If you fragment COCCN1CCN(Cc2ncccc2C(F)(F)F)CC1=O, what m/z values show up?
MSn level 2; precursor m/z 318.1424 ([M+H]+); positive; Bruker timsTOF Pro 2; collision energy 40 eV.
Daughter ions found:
strong (>30%): 203.079 [C9H10F3N2+] 126.079 [C6H10N2O+] 102.092 [C5H12NO+]
medium (5-30%): 217.096 [C10H12F3N2+] 189.064 [C8H8F3N2+] 183.073 [C9H9F2N2+] 174.053 [C8H7F3N+] 163.067 [C9H8FN2+] 161.045 [C7H6F3N+] 160.037 [C7H5F3N+] 148.037 [C6H5F3N+] 143.118 [C7H15N2O+] 137.051 [C7H6FN2+] 130.111 [C6H14N2O+] 85.077 [C4H9N2+] 70.066 [C4H8N+]
CCS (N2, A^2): 168.6
